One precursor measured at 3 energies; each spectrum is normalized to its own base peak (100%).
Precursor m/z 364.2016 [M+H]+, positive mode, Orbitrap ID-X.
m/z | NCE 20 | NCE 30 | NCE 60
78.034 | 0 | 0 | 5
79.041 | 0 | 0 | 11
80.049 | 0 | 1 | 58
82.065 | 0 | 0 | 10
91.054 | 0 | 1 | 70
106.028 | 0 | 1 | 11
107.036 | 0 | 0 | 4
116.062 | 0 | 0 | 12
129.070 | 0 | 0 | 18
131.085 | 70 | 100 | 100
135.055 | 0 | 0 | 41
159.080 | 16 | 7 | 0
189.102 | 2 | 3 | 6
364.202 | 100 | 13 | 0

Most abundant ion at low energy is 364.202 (C22H26N3O2+); at high energy it is 131.085 (C10H11+).
Question: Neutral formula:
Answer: C22H25N3O2
Question: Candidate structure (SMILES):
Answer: Cc1ccccc1C1(C(=O)NC2CCN(C(=O)c3ccncc3)CC2)CC1
